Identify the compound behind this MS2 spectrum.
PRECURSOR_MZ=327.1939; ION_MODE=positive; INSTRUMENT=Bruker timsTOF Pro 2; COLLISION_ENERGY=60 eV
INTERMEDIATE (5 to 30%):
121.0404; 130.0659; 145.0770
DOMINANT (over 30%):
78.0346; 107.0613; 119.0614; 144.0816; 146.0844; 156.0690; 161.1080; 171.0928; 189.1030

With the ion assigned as [M+H]+, the free molecule has mass 327.1939 - 1.0073 = 326.1866.
31 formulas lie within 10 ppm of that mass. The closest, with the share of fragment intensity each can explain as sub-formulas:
C14H23FN6O2 -0.1 ppm, 79%
C15H27N4O2P -1.7 ppm, 79%
C17H22N6O +3.4 ppm, 100%
C14H26N6OS -6.9 ppm, 73%
C17H22N6O was retained as the molecular formula: +3.4 ppm, RDBE 10, best fragment agreement.
Sub-formulas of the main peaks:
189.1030 C11H13N2O+, loss of C6H10N4
171.0928 C11H11N2+, loss of C6H12N4O
161.1080 C10H13N2+, loss of C7H10N4O
156.0690 C10H8N2+, loss of C7H15N4O
146.0844 C9H10N2+, loss of C8H13N4O
144.0816 C10H10N+, loss of C7H13N5O
119.0614 C7H7N2+, loss of C10H16N4O
107.0613 C6H7N2+, loss of C11H16N4O
78.0346 C5H4N+, loss of C12H19N5O
Which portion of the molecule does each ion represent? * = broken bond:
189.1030 *C(=O)C1CN(c2ccccn2)CC1C
161.1080 *C1CN(c2ccccn2)CC1C
146.0844 *C1CN(c2ccccn2)CC1*
119.0614 *CN(C*)c1ccccn1
So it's C(=O)(NCc1nncn1C1CC1)C1CN(c2ccccn2)CC1C, which fits C17H22N6O.
